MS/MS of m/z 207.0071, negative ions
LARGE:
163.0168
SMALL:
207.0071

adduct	[M-H]-
neutral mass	208.0147
formula	C8H4F4O2
groups	carboxylic acid, benzene ring, trifluoromethyl, aryl fluoride
smiles	O=C(O)c1ccc(F)cc1C(F)(F)F
instrument	Orbitrap ID-X
collision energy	NCE 20
